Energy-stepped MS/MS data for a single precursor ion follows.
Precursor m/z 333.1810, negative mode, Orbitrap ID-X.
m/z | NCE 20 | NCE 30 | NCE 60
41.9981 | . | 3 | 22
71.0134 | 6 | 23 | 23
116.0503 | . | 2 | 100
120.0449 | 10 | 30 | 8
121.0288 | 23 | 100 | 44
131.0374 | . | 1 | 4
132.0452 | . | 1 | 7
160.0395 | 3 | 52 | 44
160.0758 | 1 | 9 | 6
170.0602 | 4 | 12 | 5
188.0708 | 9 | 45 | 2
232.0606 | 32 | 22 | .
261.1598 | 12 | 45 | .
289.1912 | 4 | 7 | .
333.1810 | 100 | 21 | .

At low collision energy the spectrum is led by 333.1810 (C18H25N2O4-); at high energy, 116.0503 (C8H6N-) takes over.
Selected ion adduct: [M-H]-. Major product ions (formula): 261.1598 C15H21N2O2-; 232.0606 C12H10NO4-; 188.0708 C11H10NO2-; 170.0602 C11H8NO-; 160.0395 C9H6NO2-; 120.0449 C7H6NO-; 116.0503 C8H6N-; 71.0134 C3H3O2-. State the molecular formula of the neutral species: C18H26N2O4. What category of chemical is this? Carboxylic acids and derivatives / Amino acids, peptides, and analogues. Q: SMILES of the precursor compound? CCCN(CCC)C(=O)C(CCC(=O)O)NC(=O)c1ccccc1. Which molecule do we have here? proglumide.
